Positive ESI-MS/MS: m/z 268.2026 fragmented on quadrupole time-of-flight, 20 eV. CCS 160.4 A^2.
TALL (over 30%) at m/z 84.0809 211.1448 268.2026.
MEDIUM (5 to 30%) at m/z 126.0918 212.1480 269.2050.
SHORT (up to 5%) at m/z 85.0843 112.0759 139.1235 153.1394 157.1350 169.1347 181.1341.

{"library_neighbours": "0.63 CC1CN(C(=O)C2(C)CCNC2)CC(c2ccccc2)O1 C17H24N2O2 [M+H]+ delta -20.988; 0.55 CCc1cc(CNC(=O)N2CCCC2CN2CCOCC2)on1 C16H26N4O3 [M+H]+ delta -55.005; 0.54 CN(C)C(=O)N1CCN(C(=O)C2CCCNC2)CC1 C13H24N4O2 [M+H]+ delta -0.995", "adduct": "[M+H]+", "candidate_formulas": "C7H25N9S (-0.1 ppm), C14H25N3O2 (+2.4 ppm), C9H26ClN7 (+5.6 ppm), C7H22FN9O (+8.2 ppm); 5 CHNOPSFCl formulas within 10 ppm", "formula": "C14H25N3O2", "fragments": "211.1448 C11H19N2O2+; 181.1341 C10H17N2O+; 169.1347 C9H17N2O+; 157.1350 C8H17N2O+; 139.1235 C8H15N2+; 126.0918 C7H12NO+; 84.0809 C5H10N+", "smiles": "CCN1CCC1C(=O)N(C)C1CCCN(C(C)=O)C1", "name": "N-(1-acetylpiperidin-3-yl)-1-ethyl-N-methylazetidine-2-carboxamide"}
